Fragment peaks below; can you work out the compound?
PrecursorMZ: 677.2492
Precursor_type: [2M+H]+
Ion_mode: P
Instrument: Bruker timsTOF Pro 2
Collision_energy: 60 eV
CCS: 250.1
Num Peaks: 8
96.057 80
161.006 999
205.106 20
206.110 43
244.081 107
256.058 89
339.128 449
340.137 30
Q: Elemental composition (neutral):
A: C18H18N4OS
Q: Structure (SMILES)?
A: c1cccc2cc(C(=O)N3CCC(Nc4cccnn4)CC3)sc12
